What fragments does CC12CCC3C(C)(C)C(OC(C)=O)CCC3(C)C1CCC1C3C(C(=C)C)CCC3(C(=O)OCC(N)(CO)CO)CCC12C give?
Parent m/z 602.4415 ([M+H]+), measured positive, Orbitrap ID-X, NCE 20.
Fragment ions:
104.0705 / 83;
122.0811 / 55;
159.1169 / 8;
163.1482 / 13;
175.1482 / 9;
177.1639 / 13;
187.1482 / 16;
189.1639 / 57;
191.1795 / 85;
201.1637 / 12;
203.1797 / 100;
215.1799 / 7;
217.1952 / 11;
229.1953 / 11;
231.2110 / 8;
249.1853 / 11;
289.2169 / 12;
393.3521 / 50;
453.3726 / 23;
602.4405 / 32
